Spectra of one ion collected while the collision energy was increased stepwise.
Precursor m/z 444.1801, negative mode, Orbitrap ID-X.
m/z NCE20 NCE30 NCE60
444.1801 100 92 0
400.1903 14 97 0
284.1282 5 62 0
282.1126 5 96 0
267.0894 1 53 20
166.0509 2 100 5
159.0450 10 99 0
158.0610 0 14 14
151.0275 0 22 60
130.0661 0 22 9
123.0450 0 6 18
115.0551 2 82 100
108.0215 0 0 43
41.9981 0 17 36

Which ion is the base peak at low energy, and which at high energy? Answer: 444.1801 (C27H26NO5-) and 115.0551 (C9H7-), respectively.
Adduct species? [M-H]-
Key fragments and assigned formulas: 400.1903 C26H26NO3-; 284.1282 C17H18NO3-; 282.1126 C17H16NO3-; 267.0894 C16H13NO3-; 166.0509 C8H8NO3-; 159.0450 C10H7O2-; 158.0610 C10H8NO-; 130.0661 C9H8N-
State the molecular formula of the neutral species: C27H27NO5
Canonical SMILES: COc1ccc(C(=O)NC2(C(=O)O)Cc3ccccc3C2)cc1OCCc1cccc(C)c1
